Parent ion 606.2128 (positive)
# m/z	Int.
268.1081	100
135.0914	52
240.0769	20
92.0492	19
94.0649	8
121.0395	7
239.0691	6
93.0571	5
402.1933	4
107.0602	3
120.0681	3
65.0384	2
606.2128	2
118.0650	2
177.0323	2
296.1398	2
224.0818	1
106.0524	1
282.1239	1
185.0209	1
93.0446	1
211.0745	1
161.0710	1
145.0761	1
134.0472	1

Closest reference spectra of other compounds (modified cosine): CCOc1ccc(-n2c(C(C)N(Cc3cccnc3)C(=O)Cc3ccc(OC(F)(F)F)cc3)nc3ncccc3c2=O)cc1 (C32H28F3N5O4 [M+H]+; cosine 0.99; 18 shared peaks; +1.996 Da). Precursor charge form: [M+H]+. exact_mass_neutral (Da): 605.2050. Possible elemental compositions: C22H38Cl2F5N3O6 (-0.4 ppm), C32H27F4N5O3 (+0.9 ppm), C24H34F3N7O4S2 (-1.7 ppm); 340 CHNOPSFCl formulas within 5 ppm. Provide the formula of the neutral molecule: C32H27F4N5O3. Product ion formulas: 268.1081 C15H14N3O2+, 240.0769 C13H10N3O2+, 135.0914 C8H11N2+. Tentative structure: CCOc1ccc(-n2c(C(C)N(Cc3cccnc3)C(=O)Cc3ccc(F)c(C(F)(F)F)c3)nc3ncccc3c2=O)cc1. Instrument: Orbitrap ID-X. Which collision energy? NCE 20/30/60 merged.
